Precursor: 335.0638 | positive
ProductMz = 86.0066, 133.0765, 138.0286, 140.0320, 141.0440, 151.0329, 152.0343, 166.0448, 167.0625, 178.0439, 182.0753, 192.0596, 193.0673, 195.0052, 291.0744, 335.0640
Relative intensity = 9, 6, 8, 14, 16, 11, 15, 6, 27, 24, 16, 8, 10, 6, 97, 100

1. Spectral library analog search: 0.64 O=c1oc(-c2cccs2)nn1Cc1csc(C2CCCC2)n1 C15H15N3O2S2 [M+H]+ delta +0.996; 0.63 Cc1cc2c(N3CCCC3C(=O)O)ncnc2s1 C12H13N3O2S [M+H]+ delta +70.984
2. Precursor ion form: [M+H]+
3. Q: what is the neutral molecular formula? C14H14N4O2S2
4. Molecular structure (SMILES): CN(c1nc(Cn2nc(-c3cccs3)oc2=O)cs1)C1CC1
5. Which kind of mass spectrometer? Bruker timsTOF Pro 2
6. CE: stepped 20/40/60 eV
7. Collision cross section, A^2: 176.2
